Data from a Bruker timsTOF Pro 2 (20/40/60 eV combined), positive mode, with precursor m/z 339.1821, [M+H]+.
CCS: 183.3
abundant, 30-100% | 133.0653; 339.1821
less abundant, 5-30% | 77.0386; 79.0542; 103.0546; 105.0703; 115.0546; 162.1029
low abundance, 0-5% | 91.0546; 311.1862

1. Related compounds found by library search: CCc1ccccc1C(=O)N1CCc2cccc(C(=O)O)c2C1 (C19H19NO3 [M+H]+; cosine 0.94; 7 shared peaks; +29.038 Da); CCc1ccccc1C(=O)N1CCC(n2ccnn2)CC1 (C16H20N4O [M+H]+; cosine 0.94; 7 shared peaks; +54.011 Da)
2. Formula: C19H22N4O2
3. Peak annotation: 133.0653 C9H9O+, 105.0703 C8H9+, 79.0542 C6H7+
4. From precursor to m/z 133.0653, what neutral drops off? C10H14N4O
5. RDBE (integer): 11
6. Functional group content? amide, benzene ring
7. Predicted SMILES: O=C(NCc1nnc(C2CC2)n1C1CC1)C1OCCc2ccccc21
